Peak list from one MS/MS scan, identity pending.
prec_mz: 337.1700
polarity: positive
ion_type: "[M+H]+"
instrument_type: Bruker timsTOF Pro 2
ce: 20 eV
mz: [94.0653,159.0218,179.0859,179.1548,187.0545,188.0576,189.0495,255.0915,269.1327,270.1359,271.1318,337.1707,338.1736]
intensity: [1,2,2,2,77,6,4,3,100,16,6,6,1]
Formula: C16H24N4O2S
Smiles: Cc1nc(S(=O)(=O)CCn2cccn2)n(C2CCCCC2)c1C
Name: 1-cyclohexyl-4,5-dimethyl-2-[2-(1H-pyrazol-1-yl)ethanesulfonyl]-1H-imidazole
